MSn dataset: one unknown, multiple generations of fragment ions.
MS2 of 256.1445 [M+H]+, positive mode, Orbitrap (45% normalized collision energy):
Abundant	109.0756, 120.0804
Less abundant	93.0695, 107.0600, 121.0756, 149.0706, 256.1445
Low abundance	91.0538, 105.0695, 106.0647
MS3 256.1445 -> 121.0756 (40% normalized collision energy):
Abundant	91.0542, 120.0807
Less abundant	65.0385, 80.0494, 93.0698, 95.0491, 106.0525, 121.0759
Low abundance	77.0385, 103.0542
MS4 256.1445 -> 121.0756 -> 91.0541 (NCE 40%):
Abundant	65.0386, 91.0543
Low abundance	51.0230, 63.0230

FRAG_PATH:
C15H18N3O+ -(C8H9NO)-> C7H9N2+ -(H2N2)-> C7H7+
FORMULA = C15H17N3O
SMILES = Cc1ccccc1NC(=O)Cn1ccnc1C1CC1
NAME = 2-(2-cyclopropyl-1H-imidazol-1-yl)-N-(2-methylphenyl)acetamide
